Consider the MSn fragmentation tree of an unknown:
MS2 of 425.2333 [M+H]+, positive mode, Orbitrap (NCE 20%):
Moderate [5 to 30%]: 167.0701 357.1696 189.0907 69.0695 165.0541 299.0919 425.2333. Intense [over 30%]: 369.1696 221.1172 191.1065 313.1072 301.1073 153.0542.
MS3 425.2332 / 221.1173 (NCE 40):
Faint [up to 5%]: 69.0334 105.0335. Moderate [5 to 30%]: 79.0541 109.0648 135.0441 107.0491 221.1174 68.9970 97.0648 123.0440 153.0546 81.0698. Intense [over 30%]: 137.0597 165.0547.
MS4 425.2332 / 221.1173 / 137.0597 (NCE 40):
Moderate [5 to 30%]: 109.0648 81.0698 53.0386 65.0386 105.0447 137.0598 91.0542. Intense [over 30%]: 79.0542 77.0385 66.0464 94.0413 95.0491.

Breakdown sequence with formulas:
C26H33O5+, minus C13H16O2 gives C13H17O3+, minus C5H8O gives C8H9O2+
Formula	C26H32O5
Np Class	Shikimates and Phenylpropanoids; Isoflavonoids; Isoflavanones
Name	Licoricidin
Smiles	COc1c(CC=C(C)C)c(O)cc2c1CC(c1ccc(O)c(CC=C(C)C)c1O)CO2
